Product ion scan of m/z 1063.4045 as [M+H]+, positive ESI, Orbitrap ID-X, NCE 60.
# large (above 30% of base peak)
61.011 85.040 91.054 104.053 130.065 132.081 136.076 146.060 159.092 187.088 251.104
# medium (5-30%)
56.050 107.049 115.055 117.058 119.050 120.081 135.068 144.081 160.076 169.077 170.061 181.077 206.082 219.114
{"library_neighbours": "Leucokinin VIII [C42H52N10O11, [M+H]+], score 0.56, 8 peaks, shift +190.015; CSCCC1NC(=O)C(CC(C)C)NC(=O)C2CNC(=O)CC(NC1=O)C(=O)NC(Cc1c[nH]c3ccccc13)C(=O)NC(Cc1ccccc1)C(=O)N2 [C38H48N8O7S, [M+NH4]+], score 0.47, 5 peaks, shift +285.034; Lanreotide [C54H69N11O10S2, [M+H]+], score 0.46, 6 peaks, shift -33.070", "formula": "C49H62N10O13S2", "class": "Organic acids and derivatives > Carboxylic acids and derivatives > Amino acids, peptides, and analogues", "groups": "carboxylic acid; amide; phenol; primary amine; thioether; benzene ring; indole", "smiles": "CSCCC(NC(=O)C(Cc1ccc(O)cc1)NC(=O)C(N)CC(=O)O)C(=O)NCC(=O)NC(Cc1c[nH]c2ccccc12)C(=O)NC(CCSC)C(=O)NC(CC(=O)O)C(=O)NC(Cc1ccccc1)C(N)=O"}
